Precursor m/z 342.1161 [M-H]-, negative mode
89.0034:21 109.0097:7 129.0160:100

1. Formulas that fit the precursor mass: C16H19F2NO5 (+0.7 ppm), C13H27Cl2N3OS (-5.3 ppm), C15H21NO8 (-9.7 ppm), C11H26ClN5OS2 (-9.8 ppm); 66 CHNOPSFCl formulas within 10 ppm
2. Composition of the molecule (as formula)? C16H19F2NO5
3. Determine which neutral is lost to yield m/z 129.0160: C10H15NO4
4. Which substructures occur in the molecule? carboxylic acid, amide, benzene ring, aryl fluoride
5. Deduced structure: C(=O)(C(C)Oc1ccc(F)c(F)c1)N(CC(=O)O)C1CCOCC1
6. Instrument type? Bruker timsTOF Pro 2
7. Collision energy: 60 eV
8. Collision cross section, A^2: 178.8
